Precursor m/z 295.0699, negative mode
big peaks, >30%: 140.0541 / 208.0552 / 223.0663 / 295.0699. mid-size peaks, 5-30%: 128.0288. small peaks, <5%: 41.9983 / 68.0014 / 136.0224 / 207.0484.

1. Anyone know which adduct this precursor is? [M-H]-
2. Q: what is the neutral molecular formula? C12H16N4OS2
3. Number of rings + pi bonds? 7
4. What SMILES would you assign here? CCc1nnc(NC(=O)N(C)C(C)c2cccs2)s1
5. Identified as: 3-(5-ethyl-1,3,4-thiadiazol-2-yl)-1-methyl-1-[1-(thiophen-2-yl)ethyl]urea
6. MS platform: Orbitrap ID-X
7. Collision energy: NCE 30%
